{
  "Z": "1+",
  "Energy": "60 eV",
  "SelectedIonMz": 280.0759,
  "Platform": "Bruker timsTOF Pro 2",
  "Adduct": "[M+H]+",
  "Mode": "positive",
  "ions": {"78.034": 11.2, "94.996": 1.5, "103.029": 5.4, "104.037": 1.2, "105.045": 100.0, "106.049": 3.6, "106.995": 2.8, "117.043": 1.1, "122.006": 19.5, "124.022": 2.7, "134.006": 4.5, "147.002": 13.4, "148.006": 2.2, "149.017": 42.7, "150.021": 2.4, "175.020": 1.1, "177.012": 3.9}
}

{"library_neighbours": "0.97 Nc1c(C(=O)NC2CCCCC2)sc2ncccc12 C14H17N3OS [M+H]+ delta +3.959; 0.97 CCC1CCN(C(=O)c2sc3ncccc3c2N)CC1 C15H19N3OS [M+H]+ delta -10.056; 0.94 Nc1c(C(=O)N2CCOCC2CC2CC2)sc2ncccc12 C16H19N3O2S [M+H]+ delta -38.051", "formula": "C12H13N3O3S", "fragments": "177.012 C8H5N2OS+, 149.017 C7H5N2S+, 147.002 C7H3N2S+, 134.006 C7H4NS+", "rdbe": "8", "smiles": "COC(=O)CCNC(=O)c1sc2ncccc2c1N", "name": "methyl 3-({3-aminothieno[2,3-b]pyridin-2-yl}formamido)propanoate"}
